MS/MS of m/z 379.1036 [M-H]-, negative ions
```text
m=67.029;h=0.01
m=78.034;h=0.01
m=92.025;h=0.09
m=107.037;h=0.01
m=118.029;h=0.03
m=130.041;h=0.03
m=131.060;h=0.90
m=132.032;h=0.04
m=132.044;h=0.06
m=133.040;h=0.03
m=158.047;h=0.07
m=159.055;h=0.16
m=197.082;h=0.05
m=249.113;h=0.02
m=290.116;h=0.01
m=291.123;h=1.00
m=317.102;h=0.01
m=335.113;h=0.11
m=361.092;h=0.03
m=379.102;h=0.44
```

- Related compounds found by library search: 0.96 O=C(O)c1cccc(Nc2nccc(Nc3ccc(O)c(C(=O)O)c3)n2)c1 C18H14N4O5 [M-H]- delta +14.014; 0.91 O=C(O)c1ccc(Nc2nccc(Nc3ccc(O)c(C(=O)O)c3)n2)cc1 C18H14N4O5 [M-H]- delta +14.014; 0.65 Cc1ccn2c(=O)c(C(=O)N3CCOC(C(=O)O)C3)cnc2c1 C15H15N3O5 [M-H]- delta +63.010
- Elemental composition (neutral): C19H16N4O5
- Exercise: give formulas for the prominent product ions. 335.113 C18H15N4O3-; 291.123 C17H15N4O-; 132.044 C8H6NO-; 92.025 C4H2N3-
- Report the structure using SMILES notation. O=C(O)Cc1ccc(Nc2nccc(Nc3ccc(O)c(C(=O)O)c3)n2)cc1
- Title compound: 5-))2-)4-(Carboxymethyl)anilino(pyrimidin-4-yl(amino(-2-hydroxybenzoic acid
- Instrument: Orbitrap ID-X
- Which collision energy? stepped or merged NCE 20/30/60
